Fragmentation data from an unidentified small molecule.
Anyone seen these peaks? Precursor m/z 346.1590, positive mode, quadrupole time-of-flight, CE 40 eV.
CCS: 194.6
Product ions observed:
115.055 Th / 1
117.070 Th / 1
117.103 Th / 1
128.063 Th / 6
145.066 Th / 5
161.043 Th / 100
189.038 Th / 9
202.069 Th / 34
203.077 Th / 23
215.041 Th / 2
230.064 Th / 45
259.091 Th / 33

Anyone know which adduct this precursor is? [M+H]+
Theoretical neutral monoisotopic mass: 345.1511
Annotated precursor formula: C18H24N3O2S+
Which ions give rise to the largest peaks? 259.091 C14H15N2OS+; 230.064 C13H12NOS+; 202.069 C12H12NS+
What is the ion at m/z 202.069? C12H12NS+
Give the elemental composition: C18H23N3O2S
Unsaturation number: 9
Annotated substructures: amide, benzene ring, thiazole
Enter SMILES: Cc1ccc(-c2nc(C)sc2CC(=O)NCC(=O)NC(C)C)cc1
